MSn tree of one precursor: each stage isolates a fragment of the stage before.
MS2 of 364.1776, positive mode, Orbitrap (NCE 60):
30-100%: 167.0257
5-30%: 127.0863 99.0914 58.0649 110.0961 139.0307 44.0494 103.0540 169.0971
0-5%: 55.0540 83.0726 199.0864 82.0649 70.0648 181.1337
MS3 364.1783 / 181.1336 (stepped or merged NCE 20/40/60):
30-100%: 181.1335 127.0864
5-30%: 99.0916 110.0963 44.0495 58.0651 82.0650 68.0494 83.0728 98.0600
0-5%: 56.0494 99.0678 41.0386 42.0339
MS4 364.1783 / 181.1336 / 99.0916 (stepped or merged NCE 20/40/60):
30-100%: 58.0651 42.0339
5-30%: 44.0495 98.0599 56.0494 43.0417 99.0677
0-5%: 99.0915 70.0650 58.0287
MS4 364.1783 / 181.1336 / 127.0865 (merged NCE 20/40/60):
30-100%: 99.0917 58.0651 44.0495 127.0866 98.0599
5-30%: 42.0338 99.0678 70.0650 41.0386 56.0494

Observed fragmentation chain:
C19H27ClN3O2+, minus C9H10ClNO gives C10H17N2O+, minus C5H6O gives C5H11N2+
C19H27ClN3O2+, minus C9H10ClNO gives C10H17N2O+, minus C4H6 gives C6H11N2O+
1. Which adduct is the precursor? [M+H]+
2. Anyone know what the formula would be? C19H26ClN3O2
3. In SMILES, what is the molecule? Cc1cc(Cl)c(C(=O)NC2CCN(C3CCN(C)C3=O)CC2)cc1C
4. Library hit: 2-chloro-4,5-dimethyl-N-[1-(1-methyl-2-oxopyrrolidin-3-yl)piperidin-4-yl]benzamide
